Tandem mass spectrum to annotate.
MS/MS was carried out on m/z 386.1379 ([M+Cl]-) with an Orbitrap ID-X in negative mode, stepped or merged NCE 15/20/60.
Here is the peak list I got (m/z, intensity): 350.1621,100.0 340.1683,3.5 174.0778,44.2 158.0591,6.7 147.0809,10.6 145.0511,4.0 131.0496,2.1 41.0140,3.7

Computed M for [M+Cl]-: 386.1379 - 34.9694 = 351.1685
Formula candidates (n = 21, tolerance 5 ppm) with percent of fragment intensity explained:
C19H21N5O2 -2.9 ppm, 98%
C10H23FN9O2P -3.2 ppm, 69%
C12H26F4N3O2P -3.9 ppm, 89%
C13H26ClF4N3O -4.4 ppm, 89%
Most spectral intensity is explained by C19H21N5O2; it sits at -2.9 ppm with RDBE 12.
Main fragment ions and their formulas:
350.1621 C19H20N5O2-, loss of hydrogen chloride (ClH)
174.0778 C8H8N5-, loss of C11H13ClO2
158.0591 C8H6N4-, loss of C11H15ClNO2
147.0809 C10H11O-, loss of C9H10ClN5O
145.0511 C7H5N4-, loss of C12H16ClNO2
Each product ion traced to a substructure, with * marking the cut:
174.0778 *NCc1nc(-c2ccccn2)n[nH]1
158.0591 *Cc1nc(-c2ccccn2)n[nH]1
147.0809 *C(C)(O)CCc1ccccc1
145.0511 *c1nc(-c2ccccn2)n[nH]1
ID: CC(O)(CCc1ccccc1)C(=O)NCc1nc(-c2ccccn2)n[nH]1  FORMULA: C19H21N5O2
